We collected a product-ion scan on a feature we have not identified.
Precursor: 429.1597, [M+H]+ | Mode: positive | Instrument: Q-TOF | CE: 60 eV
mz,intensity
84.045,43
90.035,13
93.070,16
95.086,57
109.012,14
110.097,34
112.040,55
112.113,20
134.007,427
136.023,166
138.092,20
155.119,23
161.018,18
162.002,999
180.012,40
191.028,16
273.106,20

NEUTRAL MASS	428.1518
PRECURSOR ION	C21H25N4O4S+
FRAGMENTS	162.002 C8H4NOS+; 136.023 C7H6NS+; 134.007 C7H4NS+; 112.040 C5H6NO2+; 95.086 C7H11+
FORMULA	C21H24N4O4S
RDBE	12
GROUPS	amide, imide, benzene ring, thiazole
SMILES	O=C(CN1C(=O)CCC1=O)NC1CCCCCN(C(=O)c2nc3ccccc3s2)C1
NAME	N-[1-(1,3-benzothiazole-2-carbonyl)azocan-3-yl]-2-(2,5-dioxopyrrolidin-1-yl)acetamide
